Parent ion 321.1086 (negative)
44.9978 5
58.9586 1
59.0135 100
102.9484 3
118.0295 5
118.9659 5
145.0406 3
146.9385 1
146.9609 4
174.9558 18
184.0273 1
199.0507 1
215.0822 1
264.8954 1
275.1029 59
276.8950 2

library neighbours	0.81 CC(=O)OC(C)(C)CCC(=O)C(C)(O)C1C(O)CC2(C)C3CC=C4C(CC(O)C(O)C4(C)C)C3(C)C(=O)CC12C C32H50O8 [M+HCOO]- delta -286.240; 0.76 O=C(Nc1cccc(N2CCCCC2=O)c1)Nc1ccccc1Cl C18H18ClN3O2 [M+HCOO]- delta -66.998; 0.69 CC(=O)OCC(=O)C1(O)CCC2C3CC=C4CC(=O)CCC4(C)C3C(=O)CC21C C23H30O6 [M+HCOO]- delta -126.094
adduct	[M+HCOO]-
formula	C14H16N2O4
fragments	275.1029 C14H15N2O4-; 145.0406 C8H5N2O-; 118.0295 C7H4NO-; 59.0135 C2H3O2-; 44.9978 CHO2-
class	Organoheterocyclic compounds > Benzopyrans > 1-benzopyrans
smiles	CC(=O)N(O)C1c2cc(C#N)ccc2OC(C)(C)C1O
instrument	Orbitrap ID-X
collision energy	NCE 15/20/60 merged
